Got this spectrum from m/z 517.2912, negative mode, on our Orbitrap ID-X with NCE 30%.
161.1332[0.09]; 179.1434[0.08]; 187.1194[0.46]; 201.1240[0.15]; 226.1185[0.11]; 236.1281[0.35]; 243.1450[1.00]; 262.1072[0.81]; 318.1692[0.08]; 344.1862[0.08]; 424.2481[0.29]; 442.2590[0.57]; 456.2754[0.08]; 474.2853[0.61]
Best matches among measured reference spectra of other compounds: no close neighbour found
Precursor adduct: [M-H]-
Which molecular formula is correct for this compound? C28H42N2O7
Annotation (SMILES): COC1CCC=C(C)C(=O)Nc2cc(O)cc(c2)CC(C)CC(OC)C(O)C(C)C=C(C)C1OC(N)=O
